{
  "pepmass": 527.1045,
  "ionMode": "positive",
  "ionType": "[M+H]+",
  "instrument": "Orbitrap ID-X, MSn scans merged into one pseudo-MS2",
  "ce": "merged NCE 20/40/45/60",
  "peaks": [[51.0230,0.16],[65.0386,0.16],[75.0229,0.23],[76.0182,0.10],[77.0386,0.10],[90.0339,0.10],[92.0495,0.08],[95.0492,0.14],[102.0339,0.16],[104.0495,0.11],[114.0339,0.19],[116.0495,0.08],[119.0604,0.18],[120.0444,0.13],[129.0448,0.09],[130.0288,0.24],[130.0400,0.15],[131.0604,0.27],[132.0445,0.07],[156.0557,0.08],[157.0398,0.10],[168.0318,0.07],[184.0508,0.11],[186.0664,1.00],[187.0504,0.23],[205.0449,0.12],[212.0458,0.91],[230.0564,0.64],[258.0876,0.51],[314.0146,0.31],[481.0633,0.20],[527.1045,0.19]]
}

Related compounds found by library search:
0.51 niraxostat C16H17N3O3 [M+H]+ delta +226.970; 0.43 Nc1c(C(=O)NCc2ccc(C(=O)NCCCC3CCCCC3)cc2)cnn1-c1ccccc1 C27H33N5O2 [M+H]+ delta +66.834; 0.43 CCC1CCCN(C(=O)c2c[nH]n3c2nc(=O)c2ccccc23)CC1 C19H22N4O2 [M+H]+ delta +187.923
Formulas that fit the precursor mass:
C24H17ClF2N6O4 (+0.8 ppm), C25H12F6N6O (-0.9 ppm), C16H24ClN6O10P (-1.5 ppm), C13H19ClF4N8O8 (+4.1 ppm); 338 CHNOPSFCl formulas within 5 ppm
Neutral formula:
C24H17ClF2N6O4
Precursor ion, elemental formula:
C24H18ClF2N6O4+
What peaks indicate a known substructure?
77.0386 = phenyl
Structure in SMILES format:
CCOC(=O)c1cnn(-c2ccccc2)c1NC(=O)c1cc2nc(-c3ccco3)cc(C(F)(F)Cl)n2n1
Name:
Mycro3
